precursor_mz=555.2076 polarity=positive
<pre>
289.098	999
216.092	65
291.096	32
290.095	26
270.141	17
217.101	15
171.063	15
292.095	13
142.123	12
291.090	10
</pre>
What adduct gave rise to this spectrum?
[2M+Na]+
Neutral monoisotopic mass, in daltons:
266.1089
Best-fit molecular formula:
C13H18N2O2S
Output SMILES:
CN1CCC(C(=O)N(C)Cc2ccsc2)CC1=O
Which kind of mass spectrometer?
Bruker timsTOF Pro 2
CE:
60 eV
CCS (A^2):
229.4
